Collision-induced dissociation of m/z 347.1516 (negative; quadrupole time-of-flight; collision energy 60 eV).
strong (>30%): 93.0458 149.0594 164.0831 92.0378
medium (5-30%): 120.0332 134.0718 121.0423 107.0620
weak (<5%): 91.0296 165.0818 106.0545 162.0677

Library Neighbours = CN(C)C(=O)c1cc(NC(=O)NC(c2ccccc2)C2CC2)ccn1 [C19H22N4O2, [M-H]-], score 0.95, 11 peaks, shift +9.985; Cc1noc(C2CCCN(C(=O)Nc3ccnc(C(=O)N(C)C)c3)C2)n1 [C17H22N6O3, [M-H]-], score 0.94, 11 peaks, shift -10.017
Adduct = [M-H]-
Candidate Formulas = C20H20N4O2 (+0.7 ppm), C10H27ClFN6O2P (-4.9 ppm), C12H24F4N4OS (-5.2 ppm), C16H26ClFN2O3 (-7.8 ppm), C17H30ClO3P (-9.3 ppm); 62 CHNOPSFCl formulas within 10 ppm
Formula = C20H20N4O2
Fragments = 164.0831 C8H10N3O-; 134.0718 C7H8N3-; 121.0423 C6H5N2O-; 120.0332 C6H4N2O-; 107.0620 C6H7N2-; 93.0458 C5H5N2-; 92.0378 C5H4N2-; 91.0296 C5H3N2-
Smiles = CN(C)C(=O)c1cc(NC(=O)NCc2ccc3ccccc3c2)ccn1
Name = N,N-dimethyl-4-({[(naphthalen-2-yl)methyl]carbamoyl}amino)pyridine-2-carboxamide
